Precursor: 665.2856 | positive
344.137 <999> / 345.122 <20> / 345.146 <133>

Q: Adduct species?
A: [2M+Na]+
Q: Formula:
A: C19H19N3O2
Q: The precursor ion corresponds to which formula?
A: C38H38N6NaO4+
Q: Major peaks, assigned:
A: 344.137 C19H19N3NaO2+
Q: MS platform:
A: Bruker timsTOF Pro 2
Q: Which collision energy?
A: 20/40/60 eV combined
Q: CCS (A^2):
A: 246.8
